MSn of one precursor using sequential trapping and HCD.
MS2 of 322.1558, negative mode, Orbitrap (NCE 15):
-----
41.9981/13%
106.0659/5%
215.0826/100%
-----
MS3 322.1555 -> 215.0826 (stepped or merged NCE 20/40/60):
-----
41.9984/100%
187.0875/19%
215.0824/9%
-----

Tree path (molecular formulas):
C19H20N3O2- -(C7H9N)-> C12H11N2O2-
{"adduct": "[M-H]-", "formula": "C19H21N3O2", "smiles": "Cc1ccccc1NC(=O)NCC(O)c1ccc2c(ccn2C)c1"}
